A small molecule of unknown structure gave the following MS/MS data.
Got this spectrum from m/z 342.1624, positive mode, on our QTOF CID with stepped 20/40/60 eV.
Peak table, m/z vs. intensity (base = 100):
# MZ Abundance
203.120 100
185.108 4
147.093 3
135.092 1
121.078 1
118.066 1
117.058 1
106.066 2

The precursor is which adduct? [M+H]+. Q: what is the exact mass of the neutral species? 341.1540. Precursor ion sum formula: C19H21FN3O2+. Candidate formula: C19H20FN3O2. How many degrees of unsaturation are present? 11. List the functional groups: amide, lactam, aniline nitrogen, benzene ring, aryl fluoride. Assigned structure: CC(Nc1cccc(N2CCCC2=O)c1)C(=O)Nc1ccccc1F.
